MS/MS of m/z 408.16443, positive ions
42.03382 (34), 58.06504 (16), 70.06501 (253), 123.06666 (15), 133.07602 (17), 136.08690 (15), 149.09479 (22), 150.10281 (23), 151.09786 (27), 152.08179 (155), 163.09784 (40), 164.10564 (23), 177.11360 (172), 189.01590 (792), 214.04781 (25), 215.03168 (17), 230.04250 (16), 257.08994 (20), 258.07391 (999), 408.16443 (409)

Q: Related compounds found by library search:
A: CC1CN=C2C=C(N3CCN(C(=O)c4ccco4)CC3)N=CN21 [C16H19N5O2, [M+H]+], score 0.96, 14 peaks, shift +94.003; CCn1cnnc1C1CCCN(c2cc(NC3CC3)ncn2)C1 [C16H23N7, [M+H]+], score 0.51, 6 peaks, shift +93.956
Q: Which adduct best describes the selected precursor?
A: [M+H]+
Q: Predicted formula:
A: C19H20F3N5O2
Q: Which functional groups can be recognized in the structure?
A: amide; benzene ring; piperazine; trifluoromethyl
Q: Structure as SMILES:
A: C1CN(C2=CC3=NCC(C)N3C=N2)CCN1C(=O)c1cccc(OC(F)(F)F)c1
Q: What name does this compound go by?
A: 1-{3-METHYL-2H,3H-IMIDAZO[1,2-C]PYRIMIDIN-7-YL}-4-[3-(TRIFLUOROMETHOXY)BENZOYL]PIPERAZINE
Q: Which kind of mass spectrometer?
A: Orbitrap ID-X
Q: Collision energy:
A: NCE 60
